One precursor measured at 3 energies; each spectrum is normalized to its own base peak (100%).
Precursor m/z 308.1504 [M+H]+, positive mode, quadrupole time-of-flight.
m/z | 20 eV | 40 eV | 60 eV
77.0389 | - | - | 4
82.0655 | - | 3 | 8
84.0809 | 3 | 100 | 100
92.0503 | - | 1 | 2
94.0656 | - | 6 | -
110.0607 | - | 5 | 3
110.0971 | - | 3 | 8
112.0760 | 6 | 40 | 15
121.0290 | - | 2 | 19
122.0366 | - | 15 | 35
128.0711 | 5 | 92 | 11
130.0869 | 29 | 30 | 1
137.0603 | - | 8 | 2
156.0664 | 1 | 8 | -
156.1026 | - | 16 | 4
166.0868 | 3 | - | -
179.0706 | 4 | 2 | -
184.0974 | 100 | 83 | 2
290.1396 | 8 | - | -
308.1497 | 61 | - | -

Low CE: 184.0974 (C9H14NO3+) most intense. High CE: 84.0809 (C5H10N+) most intense.
Write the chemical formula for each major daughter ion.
184.0974 C9H14NO3+; 156.1026 C8H14NO2+; 130.0869 C6H12NO2+; 128.0711 C6H10NO2+; 122.0366 C7H6O2+; 121.0290 C7H5O2+; 112.0760 C6H10NO+; 84.0809 C5H10N+
Which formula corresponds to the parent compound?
C16H21NO5
Any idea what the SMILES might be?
COc1ccccc1OCCC(=O)N1CCCC(C(=O)O)C1
